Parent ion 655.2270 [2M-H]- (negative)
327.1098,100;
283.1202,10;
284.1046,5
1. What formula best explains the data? C16H16N4O4
2. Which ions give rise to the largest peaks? 327.1098 C16H15N4O4-; 284.1046 C15H14N3O3-; 283.1202 C15H15N4O2-
3. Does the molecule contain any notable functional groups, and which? amide, lactam, benzene ring
4. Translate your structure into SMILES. O=C(Nc1ccc(-c2noc(=O)[nH]2)cc1)C1CC(=O)N(C2CC2)C1
5. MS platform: Bruker timsTOF Pro 2
6. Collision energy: 40 eV
7. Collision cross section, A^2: 256.3
